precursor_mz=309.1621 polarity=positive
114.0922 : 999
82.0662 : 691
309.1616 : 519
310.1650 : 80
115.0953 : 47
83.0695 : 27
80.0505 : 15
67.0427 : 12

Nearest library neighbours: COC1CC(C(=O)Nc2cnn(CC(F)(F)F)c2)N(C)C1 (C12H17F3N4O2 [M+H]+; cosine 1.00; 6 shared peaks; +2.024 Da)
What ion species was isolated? [M+H]+
Composition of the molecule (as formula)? C16H21FN2O3
Product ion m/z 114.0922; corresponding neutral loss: C10H10FNO2
What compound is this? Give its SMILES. COC1CC(C(=O)N2CCOc3cccc(F)c3C2)N(C)C1
Instrument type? Bruker timsTOF Pro 2
Collision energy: stepped 20/40/60 eV
CCS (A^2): 165.5
